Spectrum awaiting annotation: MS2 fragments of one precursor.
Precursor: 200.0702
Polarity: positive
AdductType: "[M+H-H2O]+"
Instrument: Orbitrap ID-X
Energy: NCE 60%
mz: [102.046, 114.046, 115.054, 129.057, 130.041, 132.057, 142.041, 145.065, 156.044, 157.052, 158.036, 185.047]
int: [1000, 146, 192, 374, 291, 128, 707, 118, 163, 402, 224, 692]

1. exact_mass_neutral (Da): 217.0739
2. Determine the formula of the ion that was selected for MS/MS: C12H10NO2+
3. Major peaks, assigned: 185.047 C11H7NO2+, 157.052 C10H7NO+, 156.044 C10H6NO+, 142.041 C10H6O+, 129.057 C9H7N+
4. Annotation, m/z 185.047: C11H7NO2+
5. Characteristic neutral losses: CH3 (a methyl radical) to 185.047
6. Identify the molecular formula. C12H11NO3
7. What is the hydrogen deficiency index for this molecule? 8
8. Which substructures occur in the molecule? carboxylic acid; methoxy; benzene ring
9. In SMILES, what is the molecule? c1cccc(-c2c[nH]cc2C(=O)O)c1OC
